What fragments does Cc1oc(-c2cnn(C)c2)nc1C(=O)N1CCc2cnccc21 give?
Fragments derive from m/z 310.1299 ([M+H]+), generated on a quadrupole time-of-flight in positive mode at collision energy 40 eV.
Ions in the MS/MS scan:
120.056	999	C6H6N3+
190.062	651	C9H8N3O2+
162.067	516	C8H8N3O+
121.077	412	C7H9N2+
148.051	216	C7H6N3O+
310.131	59	C16H16N5O2+
239.117	50
208.072	32
93.045	30	C5H5N2+
119.061	27	C7H7N2+
CCS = 177.9
